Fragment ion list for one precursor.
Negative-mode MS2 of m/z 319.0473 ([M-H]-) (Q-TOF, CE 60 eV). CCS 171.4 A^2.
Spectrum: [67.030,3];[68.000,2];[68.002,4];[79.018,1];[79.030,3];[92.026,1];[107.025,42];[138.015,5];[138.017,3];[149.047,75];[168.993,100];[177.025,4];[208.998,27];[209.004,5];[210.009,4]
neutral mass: 320.0543
precursor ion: C14H9F2N4OS-
fragments: 208.998 C9H3F2N2S-, 107.025 C5H3N2O-, 79.030 C4H3N2-
formula: C14H10F2N4OS
rdbe: 11
groups: amide; benzene ring; pyrazole; thiazole; aryl fluoride
smiles: O=C(Cn1cccn1)Nc1nc(-c2ccc(F)c(F)c2)cs1
